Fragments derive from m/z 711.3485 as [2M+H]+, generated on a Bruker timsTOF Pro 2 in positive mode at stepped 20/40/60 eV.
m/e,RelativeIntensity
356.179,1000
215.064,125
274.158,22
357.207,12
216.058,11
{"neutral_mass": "355.1707", "formula": "C17H23F2N3O3", "smiles": "CC1(C2CC2)CN(C(=O)NCc2ccncc2OCC(F)F)CCO1", "name": "2-cyclopropyl-N-{[3-(2,2-difluoroethoxy)pyridin-4-yl]methyl}-2-methylmorpholine-4-carboxamide"}
